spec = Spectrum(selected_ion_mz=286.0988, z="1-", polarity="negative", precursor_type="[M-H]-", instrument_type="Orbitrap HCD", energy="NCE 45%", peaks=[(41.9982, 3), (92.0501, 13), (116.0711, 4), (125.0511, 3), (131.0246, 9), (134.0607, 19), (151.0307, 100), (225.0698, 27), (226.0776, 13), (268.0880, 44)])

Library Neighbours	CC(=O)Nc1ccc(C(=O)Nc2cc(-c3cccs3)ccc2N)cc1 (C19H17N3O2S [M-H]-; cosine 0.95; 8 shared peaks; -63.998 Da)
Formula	C15H14FN3O2
Fragments	268.0880 C15H11FN3O-; 226.0776 C13H9FN3-; 225.0698 C13H8FN3-; 134.0607 C8H8NO-; 131.0246 C7H3N2O-; 125.0511 C6H6FN2-; 92.0501 C6H6N-; 41.9982 CNO-
Smiles	CC(=O)Nc1ccc(C(=O)Nc2ccc(F)cc2N)cc1
